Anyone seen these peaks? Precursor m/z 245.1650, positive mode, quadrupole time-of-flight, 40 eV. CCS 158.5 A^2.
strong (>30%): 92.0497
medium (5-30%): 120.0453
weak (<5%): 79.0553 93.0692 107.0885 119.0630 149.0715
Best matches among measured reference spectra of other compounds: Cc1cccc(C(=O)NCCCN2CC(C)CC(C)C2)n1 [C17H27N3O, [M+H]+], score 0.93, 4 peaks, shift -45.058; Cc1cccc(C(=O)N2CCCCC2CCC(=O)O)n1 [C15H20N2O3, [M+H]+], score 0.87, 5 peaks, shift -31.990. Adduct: [M+H-H2O]+. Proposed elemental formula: C15H22N2O2. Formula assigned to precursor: C15H21N2O+. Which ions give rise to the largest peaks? 149.0715 C8H9N2O+, 120.0453 C7H6NO+, 92.0497 C6H6N+. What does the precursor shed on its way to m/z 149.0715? C7H12. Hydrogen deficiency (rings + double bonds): 6. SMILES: Cc1cccc(C(=O)NCC(O)C2CCCCC2)n1.
